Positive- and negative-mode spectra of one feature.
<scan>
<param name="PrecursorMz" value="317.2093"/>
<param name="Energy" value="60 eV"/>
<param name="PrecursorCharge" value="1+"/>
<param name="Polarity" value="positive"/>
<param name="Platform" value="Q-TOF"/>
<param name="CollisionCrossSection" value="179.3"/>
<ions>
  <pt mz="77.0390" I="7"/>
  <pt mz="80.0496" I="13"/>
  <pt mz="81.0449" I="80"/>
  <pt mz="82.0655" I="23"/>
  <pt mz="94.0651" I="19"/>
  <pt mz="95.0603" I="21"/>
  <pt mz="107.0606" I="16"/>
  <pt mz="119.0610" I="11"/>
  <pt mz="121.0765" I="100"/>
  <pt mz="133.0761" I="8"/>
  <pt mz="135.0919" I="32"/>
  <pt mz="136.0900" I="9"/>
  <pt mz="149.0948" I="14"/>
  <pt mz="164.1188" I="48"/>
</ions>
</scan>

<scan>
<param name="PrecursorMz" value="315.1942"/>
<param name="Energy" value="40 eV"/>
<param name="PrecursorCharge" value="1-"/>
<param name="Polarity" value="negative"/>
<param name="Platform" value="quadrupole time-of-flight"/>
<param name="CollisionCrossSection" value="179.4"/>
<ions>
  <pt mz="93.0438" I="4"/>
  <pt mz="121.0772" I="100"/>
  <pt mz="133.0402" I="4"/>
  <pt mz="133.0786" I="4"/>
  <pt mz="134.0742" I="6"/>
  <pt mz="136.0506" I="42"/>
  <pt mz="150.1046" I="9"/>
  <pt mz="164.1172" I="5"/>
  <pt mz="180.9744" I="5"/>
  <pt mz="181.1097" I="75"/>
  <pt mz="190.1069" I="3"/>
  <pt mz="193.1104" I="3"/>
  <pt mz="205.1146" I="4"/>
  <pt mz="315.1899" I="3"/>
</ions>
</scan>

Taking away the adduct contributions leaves 316.2020 from 317.2093 as [M+H]+; 316.2015 from 315.1942 as [M-H]-.
Formula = C16H24N6O
Fragments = from the [M+H]+ precursor, 164.1188 C9H14N3+; 135.0919 C8H11N2+; 121.0765 C7H9N2+; 82.0655 C5H8N+; 81.0449 C4H5N2+
Smiles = Cc1nn(C)c(C)c1NC(=O)CN1CCCC(c2ccn[nH]2)C1
